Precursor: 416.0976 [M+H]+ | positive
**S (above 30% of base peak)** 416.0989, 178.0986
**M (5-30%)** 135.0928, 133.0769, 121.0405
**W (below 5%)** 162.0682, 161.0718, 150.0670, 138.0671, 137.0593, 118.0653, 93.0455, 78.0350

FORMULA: C20H22BrN3O2
FRAGMENTS: 178.0986 C9H12N3O+, 162.0682 C8H8N3O+, 161.0718 C9H9N2O+, 150.0670 C7H8N3O+, 135.0928 C8H11N2+, 133.0769 C8H9N2+, 121.0405 C6H5N2O+
GROUPS: amide, benzene ring, pyridine, aryl bromide
SMILES: O=C(NC1(c2cccc(Br)c2)CCOCC1)c1ccc(NC2CC2)nc1
INSTRUMENT: Bruker timsTOF Pro 2
COLLISION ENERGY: stepped 20/40/60 eV
CCS: 201.9
